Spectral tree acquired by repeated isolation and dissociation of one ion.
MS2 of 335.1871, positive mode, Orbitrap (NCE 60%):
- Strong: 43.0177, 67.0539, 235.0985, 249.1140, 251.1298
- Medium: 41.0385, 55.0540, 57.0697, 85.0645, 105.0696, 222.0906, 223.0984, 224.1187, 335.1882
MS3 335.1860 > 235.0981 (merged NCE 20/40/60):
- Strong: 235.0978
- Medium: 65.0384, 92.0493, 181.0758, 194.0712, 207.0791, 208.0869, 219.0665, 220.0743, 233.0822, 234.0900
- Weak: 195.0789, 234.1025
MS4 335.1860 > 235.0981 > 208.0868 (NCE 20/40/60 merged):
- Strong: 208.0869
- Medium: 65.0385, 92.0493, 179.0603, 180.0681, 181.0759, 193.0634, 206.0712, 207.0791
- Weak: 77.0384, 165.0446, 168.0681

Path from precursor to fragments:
C20H23N4O+ -(C6H12O)-> C14H11N4+ -(CHN)-> C13H10N3+
- Adduct: [M+H]+
- Formula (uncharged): C20H22N4O
- 2D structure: CCc1c(C)c(C#N)c2nc3ccccc3n2c1NCC1CCCO1
